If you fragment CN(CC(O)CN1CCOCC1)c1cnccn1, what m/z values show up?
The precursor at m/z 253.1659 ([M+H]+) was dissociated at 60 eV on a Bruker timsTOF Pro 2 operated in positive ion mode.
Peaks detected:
Tall (>30%): 79.030, 81.046, 122.072
Medium (5-30%): 70.066, 95.062, 100.077, 132.056, 134.071
Short (<5%): 72.047, 72.080, 85.053, 94.039
